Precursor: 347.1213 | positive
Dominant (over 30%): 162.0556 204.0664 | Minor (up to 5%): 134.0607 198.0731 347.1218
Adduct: [M+H]+
Formula: C18H16F2N2O3
Precursor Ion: C18H17F2N2O3+
Smiles: CN(C(=O)CCN1C(=O)COc2ccccc21)c1c(F)cccc1F
Instrument: Bruker timsTOF Pro 2
Collision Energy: 20 eV
Ccs: 174.8
